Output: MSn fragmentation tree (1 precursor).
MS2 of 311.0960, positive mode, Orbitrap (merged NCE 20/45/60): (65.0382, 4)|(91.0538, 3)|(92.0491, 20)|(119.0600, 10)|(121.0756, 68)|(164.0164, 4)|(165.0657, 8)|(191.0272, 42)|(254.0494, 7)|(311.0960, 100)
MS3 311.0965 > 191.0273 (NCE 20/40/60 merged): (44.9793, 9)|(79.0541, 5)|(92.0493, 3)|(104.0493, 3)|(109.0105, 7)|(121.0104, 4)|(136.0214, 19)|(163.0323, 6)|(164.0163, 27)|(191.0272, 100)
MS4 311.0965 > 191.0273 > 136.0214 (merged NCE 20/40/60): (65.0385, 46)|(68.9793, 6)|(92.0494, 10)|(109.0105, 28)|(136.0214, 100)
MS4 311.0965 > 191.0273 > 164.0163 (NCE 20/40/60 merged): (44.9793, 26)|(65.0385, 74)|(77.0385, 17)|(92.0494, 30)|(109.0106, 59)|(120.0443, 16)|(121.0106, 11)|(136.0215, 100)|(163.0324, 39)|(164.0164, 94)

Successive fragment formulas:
C16H15N4OS+ -(C7H8N2)-> C9H7N2OS+ -(C2HNO)-> C7H6NS+
C16H15N4OS+ -(C7H8N2)-> C9H7N2OS+ -(CHN)-> C8H6NOS+
Question: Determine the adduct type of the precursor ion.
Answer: [M+H]+
Question: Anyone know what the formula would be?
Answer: C16H14N4OS
Question: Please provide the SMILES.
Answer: Cc1cccc2sc(NC(=O)c3cc4c(nn3)CCC4)nc12
